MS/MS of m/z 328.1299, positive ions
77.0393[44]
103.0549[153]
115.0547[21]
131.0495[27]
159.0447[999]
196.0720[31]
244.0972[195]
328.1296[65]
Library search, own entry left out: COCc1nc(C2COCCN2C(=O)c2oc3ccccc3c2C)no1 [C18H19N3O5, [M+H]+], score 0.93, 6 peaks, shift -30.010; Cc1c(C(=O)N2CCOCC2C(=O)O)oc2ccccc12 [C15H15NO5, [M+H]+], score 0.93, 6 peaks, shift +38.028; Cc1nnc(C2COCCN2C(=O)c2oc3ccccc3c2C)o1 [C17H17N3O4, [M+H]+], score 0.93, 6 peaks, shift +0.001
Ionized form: [M+H]+
Assigned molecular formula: C17H17N3O4
Formula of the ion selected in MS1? C17H18N3O4+
Peak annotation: 244.0972 C14H14NO3+, 196.0720 C8H10N3O3+, 159.0447 C10H7O2+, 103.0549 C8H7+, 77.0393 C6H5+
Rings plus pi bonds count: 11
Structural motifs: amide, alcohol, benzene ring, pyrrolidine, furan
Connectivity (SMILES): n1oc(C2CC(O)CN2C(=O)c2oc3ccccc3c2C)nc1C
Instrument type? Bruker timsTOF Pro 2
CE: 20/40/60 eV combined
Collision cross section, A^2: 175.3
